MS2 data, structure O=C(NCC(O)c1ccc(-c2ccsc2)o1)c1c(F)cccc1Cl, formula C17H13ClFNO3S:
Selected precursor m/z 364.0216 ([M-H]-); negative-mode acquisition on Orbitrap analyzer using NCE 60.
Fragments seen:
strong (>30%): 41.9979
medium (5-30%): 82.9953 84.0082 150.0007 151.0209 172.0390
weak (<5%): 41.0027 117.0335 122.0242 149.0051 163.9934
